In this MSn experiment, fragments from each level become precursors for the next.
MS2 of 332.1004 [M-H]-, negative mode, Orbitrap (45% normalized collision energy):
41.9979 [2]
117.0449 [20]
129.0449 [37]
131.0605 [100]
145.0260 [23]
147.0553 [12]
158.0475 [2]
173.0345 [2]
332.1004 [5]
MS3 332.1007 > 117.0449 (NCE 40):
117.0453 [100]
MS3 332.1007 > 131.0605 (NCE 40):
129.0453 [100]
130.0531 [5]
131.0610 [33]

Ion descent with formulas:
C17H13F3N3O- -(C10H8F3NO)-> C7H5N2-
C17H13F3N3O- -(C9H6F3NO)-> C8H7N2-
Formula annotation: C17H14F3N3O
State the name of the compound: 2-{1H-PYRROLO[2,3-B]PYRIDIN-3-YL}-N-{[4-(TRIFLUOROMETHYL)PHENYL]METHYL}ACETAMIDE
SMILES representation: c1ccc2c(CC(=O)NCc3ccc(C(F)(F)F)cc3)c[nH]c2n1
